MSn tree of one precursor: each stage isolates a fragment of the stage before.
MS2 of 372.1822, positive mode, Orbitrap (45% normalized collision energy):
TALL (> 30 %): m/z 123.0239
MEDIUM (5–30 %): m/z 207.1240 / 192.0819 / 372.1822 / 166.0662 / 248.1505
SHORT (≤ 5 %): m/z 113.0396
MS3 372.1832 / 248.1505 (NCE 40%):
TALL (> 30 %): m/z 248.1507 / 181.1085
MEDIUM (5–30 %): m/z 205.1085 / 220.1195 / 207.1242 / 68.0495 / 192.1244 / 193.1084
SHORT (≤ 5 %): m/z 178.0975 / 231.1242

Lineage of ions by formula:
C19H23FN5O2+, minus C7H5FO gives C12H18N5O+
- Which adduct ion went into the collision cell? [M+H]+
- What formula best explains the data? C19H22FN5O2
- What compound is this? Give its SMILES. O=C(c1cccc(F)c1)N1CCN(c2cc(N3CCOCC3)ncn2)CC1
